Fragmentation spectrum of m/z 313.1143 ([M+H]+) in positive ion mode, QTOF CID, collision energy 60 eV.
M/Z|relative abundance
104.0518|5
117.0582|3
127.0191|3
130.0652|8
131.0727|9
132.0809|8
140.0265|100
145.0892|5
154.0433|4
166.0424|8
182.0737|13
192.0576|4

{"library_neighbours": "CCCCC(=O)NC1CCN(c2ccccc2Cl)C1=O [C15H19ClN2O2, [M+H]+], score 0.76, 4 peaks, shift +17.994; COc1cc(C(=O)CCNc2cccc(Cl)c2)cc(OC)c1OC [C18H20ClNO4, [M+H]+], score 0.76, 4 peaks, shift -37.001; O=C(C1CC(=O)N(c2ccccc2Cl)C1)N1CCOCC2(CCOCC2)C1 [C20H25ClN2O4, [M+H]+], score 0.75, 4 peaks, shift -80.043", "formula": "C15H21ClN2OS", "fragments": "182.0737 C10H13ClN+, 140.0265 C7H7ClN+, 131.0727 C9H9N+", "groups": "amide; primary amine; thioether; benzene ring; aryl chloride", "smiles": "C(CSC)C(N)C(=O)N1CC(C)(C)c2c(Cl)cccc21"}
